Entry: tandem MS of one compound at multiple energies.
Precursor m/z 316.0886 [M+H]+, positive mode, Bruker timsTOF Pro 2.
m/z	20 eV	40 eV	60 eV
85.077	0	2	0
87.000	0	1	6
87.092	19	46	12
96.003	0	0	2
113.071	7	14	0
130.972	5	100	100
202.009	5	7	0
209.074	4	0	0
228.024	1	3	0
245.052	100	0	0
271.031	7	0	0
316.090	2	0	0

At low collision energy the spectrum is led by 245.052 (C10H14ClN2OS+); at high energy, 130.972 (C5H4ClS+) takes over.
1. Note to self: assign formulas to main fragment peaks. 245.052 C10H14ClN2OS+; 130.972 C5H4ClS+; 113.071 C5H9N2O+; 87.092 C4H11N2+
2. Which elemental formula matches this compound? C13H18ClN3O2S
3. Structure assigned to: 4-[2-(5-chlorothiophen-2-yl)acetyl]-N-ethylpiperazine-1-carboxamide
4. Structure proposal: CCNC(=O)N1CCN(C(=O)Cc2ccc(Cl)s2)CC1
